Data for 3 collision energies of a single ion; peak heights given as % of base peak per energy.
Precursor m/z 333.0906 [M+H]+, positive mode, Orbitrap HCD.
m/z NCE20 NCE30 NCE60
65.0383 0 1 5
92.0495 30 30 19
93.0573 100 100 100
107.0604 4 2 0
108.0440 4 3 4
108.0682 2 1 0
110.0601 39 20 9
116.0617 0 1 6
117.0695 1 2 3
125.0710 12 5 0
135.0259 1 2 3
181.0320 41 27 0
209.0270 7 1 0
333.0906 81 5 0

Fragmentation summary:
181.0320 C9H9O2S+, 125.0710 C6H9N2O+, 110.0601 C6H8NO+, 93.0573 C6H7N+, 92.0495 C6H6N+
What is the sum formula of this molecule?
C16H16N2O4S
Predicted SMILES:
c1ccc(CONC(=O)C2CCS(=O)(=O)c3ccccc32)cn1
